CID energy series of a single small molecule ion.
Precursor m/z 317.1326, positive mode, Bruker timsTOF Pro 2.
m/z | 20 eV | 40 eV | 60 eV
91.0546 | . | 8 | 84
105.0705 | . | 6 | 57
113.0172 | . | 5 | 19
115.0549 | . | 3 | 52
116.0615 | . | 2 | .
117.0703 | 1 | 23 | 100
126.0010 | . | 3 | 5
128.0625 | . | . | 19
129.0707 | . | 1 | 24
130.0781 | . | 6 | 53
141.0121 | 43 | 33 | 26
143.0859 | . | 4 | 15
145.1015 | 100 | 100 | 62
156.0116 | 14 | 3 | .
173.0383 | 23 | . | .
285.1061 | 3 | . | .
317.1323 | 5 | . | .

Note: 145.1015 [C11H13+] is the top peak at low CE, replaced by 117.0703 [C9H9+] once the energy is high.
Q: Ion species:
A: [M+H]+
Q: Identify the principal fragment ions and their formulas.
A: 156.0116 C6H6NO2S+; 145.1015 C11H13+; 143.0859 C11H11+; 141.0121 C5H5N2OS+; 130.0781 C10H10+; 129.0707 C10H9+; 128.0625 C10H8+; 117.0703 C9H9+
Q: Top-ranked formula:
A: C17H20N2O2S
Q: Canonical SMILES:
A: COCc1ncsc1C(=O)NC1CC(C)(C)c2ccccc21
